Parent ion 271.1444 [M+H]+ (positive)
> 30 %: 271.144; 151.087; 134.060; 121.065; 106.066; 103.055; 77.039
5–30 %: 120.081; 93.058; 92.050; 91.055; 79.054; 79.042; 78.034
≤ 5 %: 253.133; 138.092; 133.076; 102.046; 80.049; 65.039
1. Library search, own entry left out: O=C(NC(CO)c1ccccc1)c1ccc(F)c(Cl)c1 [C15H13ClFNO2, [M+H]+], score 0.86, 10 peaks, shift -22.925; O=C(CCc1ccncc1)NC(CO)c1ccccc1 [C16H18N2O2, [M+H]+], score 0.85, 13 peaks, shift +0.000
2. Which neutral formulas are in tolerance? C16H18N2O2 (+1.1 ppm), C10H24Cl2N4 (-2.5 ppm), C13H22ClF3 (+3.4 ppm), C11H19ClN6 (+4.3 ppm), C11H24FO4P (-9.3 ppm); 21 CHNOPSFCl formulas within 10 ppm
3. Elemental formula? C16H18N2O2
4. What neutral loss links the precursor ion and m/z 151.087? C8H8O
5. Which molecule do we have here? N-(2-hydroxy-1-phenylethyl)-3-(pyridin-3-yl)propanamide
6. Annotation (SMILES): O=C(CCc1cccnc1)NC(CO)c1ccccc1
7. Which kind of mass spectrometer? Bruker timsTOF Pro 2
8. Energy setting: 20/40/60 eV combined
9. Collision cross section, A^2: 159.4
